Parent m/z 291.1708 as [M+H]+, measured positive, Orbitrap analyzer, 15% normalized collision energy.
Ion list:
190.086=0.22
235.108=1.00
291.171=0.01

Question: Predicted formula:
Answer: C16H22N2O3
Question: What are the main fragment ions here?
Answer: 235.108 C12H15N2O3+; 190.086 C11H12NO2+
Question: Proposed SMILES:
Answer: CC(C)(C)OC(=O)CN1C(=O)C(N)CCc2ccccc21
